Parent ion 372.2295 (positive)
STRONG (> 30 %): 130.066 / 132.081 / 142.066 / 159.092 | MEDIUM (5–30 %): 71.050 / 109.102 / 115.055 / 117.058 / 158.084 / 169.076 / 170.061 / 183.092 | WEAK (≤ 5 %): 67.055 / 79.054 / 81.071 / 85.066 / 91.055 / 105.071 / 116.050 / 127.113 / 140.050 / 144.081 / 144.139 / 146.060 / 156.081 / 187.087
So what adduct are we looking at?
[M+H]+
Formula:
C21H29N3O3
Peak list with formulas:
170.061 C11H8NO+, 169.076 C11H9N2+, 159.092 C10H11N2+, 142.066 C10H8N+, 132.081 C9H10N+, 130.066 C9H8N+, 117.058 C8H7N+, 115.055 C9H7+
Which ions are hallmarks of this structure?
159.092 = tryptophan immonium, 130.066 = indolylmethyl (quinolinium)
Can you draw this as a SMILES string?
CC(=O)NC(Cc1c[nH]c2ccccc12)C(=O)NC(C)CCC1CCCO1
Instrument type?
Bruker timsTOF Pro 2
Energy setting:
60 eV
